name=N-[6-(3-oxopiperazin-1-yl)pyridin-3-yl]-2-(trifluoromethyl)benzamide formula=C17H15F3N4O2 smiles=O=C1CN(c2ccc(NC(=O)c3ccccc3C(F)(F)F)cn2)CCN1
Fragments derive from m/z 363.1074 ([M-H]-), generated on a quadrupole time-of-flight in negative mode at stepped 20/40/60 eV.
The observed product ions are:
{"m_z": [363.108, 343.101, 217.073, 148.052, 145.028, 134.037],
 "I": [100, 4, 39, 16, 65, 2]}
CCS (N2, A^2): 186.8
